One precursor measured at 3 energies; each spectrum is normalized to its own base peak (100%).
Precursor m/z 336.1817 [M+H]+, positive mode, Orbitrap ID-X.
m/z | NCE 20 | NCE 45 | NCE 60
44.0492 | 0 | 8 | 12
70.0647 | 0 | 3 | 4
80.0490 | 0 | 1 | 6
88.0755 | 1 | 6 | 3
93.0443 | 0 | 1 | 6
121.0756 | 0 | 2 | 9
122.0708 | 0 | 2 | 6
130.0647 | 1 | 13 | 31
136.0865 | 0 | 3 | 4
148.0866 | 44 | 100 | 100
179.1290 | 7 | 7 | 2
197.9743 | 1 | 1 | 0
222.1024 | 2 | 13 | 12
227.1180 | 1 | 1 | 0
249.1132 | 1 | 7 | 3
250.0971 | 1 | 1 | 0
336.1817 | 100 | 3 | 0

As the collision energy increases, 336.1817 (C19H22N5O+) gives way to 148.0866 (C8H10N3+) as the dominant ion.
Question: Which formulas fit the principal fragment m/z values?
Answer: 222.1024 C14H12N3+, 148.0866 C8H10N3+, 130.0647 C9H8N+, 44.0492 C2H6N+
Question: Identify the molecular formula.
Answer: C19H21N5O
Question: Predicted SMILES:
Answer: Cc1ccc(N2CC(N(C)C(=O)Cc3c[nH]c4ccccc34)C2)nn1
Question: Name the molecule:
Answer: 2-(1H-indol-3-yl)-N-methyl-N-[1-(6-methylpyridazin-3-yl)azetidin-3-yl]acetamide
